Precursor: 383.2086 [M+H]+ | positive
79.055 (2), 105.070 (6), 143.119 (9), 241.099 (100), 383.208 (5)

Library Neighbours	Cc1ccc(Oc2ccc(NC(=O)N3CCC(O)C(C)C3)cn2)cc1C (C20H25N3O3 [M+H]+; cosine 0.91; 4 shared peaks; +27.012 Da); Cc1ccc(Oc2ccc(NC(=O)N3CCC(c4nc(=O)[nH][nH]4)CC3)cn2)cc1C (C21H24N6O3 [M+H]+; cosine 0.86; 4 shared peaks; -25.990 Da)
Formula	C21H26N4O3
Groups	tertiary amine, urea, benzene ring, pyridine, piperazine, morpholine
Smiles	Cc1ccc(Oc2ccc(NC(=O)N3CCN4CCOCC4C3)cn2)cc1C
Instrument	Bruker timsTOF Pro 2
Collision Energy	20/40/60 eV combined
Ccs	207.0
